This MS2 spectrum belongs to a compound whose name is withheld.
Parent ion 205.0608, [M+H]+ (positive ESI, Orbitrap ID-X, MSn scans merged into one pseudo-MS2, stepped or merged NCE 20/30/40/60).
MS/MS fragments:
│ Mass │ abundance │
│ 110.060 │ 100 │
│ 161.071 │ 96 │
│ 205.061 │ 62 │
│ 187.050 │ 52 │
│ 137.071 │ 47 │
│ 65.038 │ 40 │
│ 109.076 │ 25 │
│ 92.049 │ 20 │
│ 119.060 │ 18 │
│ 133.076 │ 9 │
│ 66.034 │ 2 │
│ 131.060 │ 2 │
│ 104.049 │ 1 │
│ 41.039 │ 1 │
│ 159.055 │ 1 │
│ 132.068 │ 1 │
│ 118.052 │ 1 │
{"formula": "C10H8N2O3", "smiles": "Cc1ccn2c(=O)c(C(=O)O)cnc2c1"}
